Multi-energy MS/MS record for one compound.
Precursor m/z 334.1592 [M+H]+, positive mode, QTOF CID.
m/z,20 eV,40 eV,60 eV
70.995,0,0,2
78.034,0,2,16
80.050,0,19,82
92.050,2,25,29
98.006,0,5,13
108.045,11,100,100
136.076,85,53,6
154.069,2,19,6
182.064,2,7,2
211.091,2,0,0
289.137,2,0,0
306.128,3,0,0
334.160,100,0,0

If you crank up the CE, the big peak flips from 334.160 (C17H24N3O2S+) to 108.045 (C6H6NO+).
- Peak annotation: 154.069 C8H12NS+, 136.076 C8H10NO+, 108.045 C6H6NO+, 98.006 C4H4NS+, 92.050 C6H6N+, 80.050 C5H6N+, 78.034 C5H4N+
- What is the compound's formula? C17H23N3O2S
- Assigned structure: C(C)Oc1ncccc1CNC(=O)Cc1csc(C(C)(C)C)n1
